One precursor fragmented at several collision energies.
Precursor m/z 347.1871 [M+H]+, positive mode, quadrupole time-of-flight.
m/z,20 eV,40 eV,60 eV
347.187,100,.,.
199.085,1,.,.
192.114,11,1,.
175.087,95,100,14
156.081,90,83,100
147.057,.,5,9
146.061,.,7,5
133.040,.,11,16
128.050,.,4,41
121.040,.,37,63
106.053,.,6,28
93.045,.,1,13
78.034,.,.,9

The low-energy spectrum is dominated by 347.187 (C21H23N4O+), the high-energy spectrum by 156.081 (C11H10N+).
Annotated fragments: 192.114 C10H14N3O+, 175.087 C10H11N2O+, 156.081 C11H10N+, 133.040 C7H5N2O+, 128.050 C9H6N+, 121.040 C6H5N2O+, 106.053 C6H6N2+, 93.045 C5H5N2+. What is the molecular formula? C21H22N4O. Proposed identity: 6-[(cyclopropylmethyl)amino]-N-[2-(quinolin-2-yl)ethyl]pyridine-3-carboxamide. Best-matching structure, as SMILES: O=C(NCCc1ccc2ccccc2n1)c1ccc(NCC2CC2)nc1.
